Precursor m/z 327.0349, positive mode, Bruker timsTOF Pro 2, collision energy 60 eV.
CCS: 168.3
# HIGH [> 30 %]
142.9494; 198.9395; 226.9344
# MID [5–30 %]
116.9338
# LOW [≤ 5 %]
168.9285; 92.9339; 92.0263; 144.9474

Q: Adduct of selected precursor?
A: [M+H]+
Q: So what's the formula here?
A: C13H15BrN2O3
Q: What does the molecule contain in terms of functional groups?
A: amide, primary amine, benzene ring, piperidine, aryl bromide
Q: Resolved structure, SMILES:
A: NC1CCCN(C(=O)c2cc(Br)c3c(c2)OCO3)C1
Q: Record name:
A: 1-(7-bromo-1,3-dioxaindane-5-carbonyl)piperidin-3-amine
